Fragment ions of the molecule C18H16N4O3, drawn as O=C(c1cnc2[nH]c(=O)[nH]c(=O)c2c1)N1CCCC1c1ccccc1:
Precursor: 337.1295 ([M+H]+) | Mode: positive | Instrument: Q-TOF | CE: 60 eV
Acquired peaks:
- high (>30%): 147.020; 91.055
- mid (5-30%): 190.025; 162.030; 131.086; 129.070; 119.025; 116.063; 115.055; 79.029
- low (<5%): 134.036; 128.062; 106.041
CCS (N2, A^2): 175.8
